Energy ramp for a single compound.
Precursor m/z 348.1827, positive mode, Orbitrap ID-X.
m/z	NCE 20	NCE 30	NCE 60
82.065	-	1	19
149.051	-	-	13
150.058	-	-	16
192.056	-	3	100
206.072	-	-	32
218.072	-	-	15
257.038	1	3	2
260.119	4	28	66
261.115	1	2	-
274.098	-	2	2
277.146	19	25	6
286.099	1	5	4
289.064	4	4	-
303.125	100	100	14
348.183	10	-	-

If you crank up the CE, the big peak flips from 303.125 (C15H16FN4O2+) to 192.056 (C9H7FN3O+).
1. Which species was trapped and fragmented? [M+H]+
2. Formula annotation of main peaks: 303.125 C15H16FN4O2+, 277.146 C14H18FN4O+, 260.119 C14H15FN3O+, 218.072 C11H9FN3O+, 206.072 C10H9FN3O+, 192.056 C9H7FN3O+, 82.065 C5H8N+
3. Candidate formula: C17H22FN5O2
4. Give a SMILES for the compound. CCNC(=O)N1CCC(Cc2n[nH]c(=O)n2-c2ccccc2F)CC1
